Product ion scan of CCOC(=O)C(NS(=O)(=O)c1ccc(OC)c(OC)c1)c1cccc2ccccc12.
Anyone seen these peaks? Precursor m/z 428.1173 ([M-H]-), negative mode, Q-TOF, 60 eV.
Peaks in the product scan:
63.9618	5
107.0137	42
122.0371	100
123.0083	13
137.0608	77
138.0317	11
185.9990	16
201.0230	28
CCS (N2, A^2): 201.0
